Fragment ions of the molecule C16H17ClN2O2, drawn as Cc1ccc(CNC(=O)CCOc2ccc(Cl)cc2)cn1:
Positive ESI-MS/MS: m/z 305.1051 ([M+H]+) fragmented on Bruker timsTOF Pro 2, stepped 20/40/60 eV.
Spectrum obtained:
s (over 30%): [305.1056	121.0765	107.0730	106.0654]
m (5 to 30%): [149.0717	94.0652	93.0573	77.0387]
w (up to 5%): [123.0919	120.0811	92.0497	79.0542]
CCS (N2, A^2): 160.4
